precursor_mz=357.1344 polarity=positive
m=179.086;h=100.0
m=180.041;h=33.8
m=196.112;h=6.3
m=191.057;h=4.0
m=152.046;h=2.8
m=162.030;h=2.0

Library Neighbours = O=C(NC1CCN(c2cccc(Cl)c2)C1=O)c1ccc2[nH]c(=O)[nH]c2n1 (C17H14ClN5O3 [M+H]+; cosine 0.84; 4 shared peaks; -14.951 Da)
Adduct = [M+H]+
Neutral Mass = 356.1273
Candidate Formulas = C21H16N4O2 (-0.6 ppm), C14H21F4N2O2P (-1.6 ppm), C11H25N4O5PS (-3.4 ppm), C8H20F4N6O3S (+4.9 ppm); 42 CHNOPSFCl formulas within 5 ppm
Formula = C21H16N4O2
Rdbe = 16
Smiles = c12ccc(C(=O)N3Cc4ccccc4-c4ccccc4C3)nc1[nH]c(=O)[nH]2
Instrument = Orbitrap ID-X
Collision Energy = NCE 30
